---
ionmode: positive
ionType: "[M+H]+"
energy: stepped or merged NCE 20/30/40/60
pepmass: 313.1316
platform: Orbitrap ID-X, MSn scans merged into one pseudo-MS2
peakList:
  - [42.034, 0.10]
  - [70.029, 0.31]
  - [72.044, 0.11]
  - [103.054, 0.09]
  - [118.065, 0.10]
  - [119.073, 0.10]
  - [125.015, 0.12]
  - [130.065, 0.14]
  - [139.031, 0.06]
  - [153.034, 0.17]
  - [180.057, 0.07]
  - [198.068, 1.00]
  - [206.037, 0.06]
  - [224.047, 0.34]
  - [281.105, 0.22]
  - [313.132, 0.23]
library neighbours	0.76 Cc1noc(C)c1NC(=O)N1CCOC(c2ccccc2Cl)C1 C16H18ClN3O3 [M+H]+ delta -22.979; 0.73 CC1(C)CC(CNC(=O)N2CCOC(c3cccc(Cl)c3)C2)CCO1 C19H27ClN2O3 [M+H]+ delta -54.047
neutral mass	312.1241
formula	C15H21ClN2O3
smiles	COCC(C)NC(=O)N1CCOC(c2ccc(Cl)cc2)C1
